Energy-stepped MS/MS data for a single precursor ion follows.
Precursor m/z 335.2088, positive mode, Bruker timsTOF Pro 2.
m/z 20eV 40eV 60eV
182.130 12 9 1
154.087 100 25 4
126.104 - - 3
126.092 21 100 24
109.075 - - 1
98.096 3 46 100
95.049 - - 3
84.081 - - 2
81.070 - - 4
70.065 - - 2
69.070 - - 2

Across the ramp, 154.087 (C8H12NO2+) is the base peak at the low end and 98.096 (C6H12N+) at the high end.
1. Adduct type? [M+H]+
2. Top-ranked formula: C17H26N4O3
3. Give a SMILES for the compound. CCc1nc(C2CCCN(C(=O)CN3CCCCCC3=O)C2)no1
4. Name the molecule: 1-{2-[3-(5-ethyl-1,2,4-oxadiazol-3-yl)piperidin-1-yl]-2-oxoethyl}azepan-2-one
